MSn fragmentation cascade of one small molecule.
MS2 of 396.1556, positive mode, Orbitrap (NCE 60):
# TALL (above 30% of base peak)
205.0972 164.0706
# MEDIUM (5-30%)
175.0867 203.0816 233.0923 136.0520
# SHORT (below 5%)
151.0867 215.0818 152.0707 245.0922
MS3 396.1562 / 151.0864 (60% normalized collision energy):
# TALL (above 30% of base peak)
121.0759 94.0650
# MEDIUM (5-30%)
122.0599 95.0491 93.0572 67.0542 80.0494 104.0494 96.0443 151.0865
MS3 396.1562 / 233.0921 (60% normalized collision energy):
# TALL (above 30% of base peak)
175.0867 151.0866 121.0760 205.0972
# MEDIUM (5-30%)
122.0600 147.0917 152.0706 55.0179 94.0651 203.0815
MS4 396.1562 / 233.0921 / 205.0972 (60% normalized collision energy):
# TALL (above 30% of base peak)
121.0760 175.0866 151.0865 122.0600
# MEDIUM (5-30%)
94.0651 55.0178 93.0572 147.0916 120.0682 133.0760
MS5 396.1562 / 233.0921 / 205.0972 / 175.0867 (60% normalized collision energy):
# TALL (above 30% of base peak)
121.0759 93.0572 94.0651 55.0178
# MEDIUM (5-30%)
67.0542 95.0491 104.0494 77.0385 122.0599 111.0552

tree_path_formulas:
C21H22N3O5+, minus C13H11NO4 gives C8H11N2O+
C21H22N3O5+, minus C9H9NO2 gives C12H13N2O3+, minus CO gives C11H13N2O2+, minus CH2O gives C10H11N2O+
{"adduct": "[M+H]+", "formula": "C21H21N3O5", "smiles": "C(=O)(Nc1cnc2c(c1)COCC2)C1CC(=O)N(c2ccc3c(c2)OCCO3)C1", "name": "1-(2,3-dihydro-1,4-benzodioxin-6-yl)-5-oxo-N-{5H,7H,8H-pyrano[4,3-b]pyridin-3-yl}pyrrolidine-3-carboxamide"}
